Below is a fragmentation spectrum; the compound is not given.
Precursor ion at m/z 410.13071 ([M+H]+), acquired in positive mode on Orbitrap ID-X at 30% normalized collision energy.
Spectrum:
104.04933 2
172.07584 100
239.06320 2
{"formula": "C22H17F2N3O3", "smiles": "Cc1oc(-c2ccccc2)nc1Cn1c(=O)n(C2CC2)c(=O)c2cc(F)c(F)cc21"}
